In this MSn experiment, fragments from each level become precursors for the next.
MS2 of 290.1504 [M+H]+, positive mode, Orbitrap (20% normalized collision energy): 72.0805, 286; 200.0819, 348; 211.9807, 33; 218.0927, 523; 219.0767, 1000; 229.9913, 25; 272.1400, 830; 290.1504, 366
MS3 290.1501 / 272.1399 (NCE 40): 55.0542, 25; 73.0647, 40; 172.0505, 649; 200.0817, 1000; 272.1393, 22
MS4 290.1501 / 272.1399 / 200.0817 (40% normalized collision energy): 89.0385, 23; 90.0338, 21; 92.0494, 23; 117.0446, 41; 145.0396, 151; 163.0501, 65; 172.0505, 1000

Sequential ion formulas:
C15H20N3O3+, minus H2O gives C15H18N3O2+, minus C4H8O gives C11H10N3O+
What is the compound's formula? C15H19N3O3. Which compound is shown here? 1-ethyl-N-(1-hydroxy-2-methylpropan-2-yl)-4-oxo-1,4-dihydrocinnoline-3-carboxamide. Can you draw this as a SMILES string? n1(CC)nc(C(=O)NC(C)(C)CO)c(=O)c2ccccc21.
